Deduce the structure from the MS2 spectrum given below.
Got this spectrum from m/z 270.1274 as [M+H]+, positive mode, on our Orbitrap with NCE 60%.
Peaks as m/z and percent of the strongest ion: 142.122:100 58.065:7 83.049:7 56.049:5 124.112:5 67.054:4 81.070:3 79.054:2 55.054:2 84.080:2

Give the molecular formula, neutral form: C12H19N3O2S. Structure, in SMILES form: O=C(Nc1nccs1)C(C)N1CCC(CO)CC1.
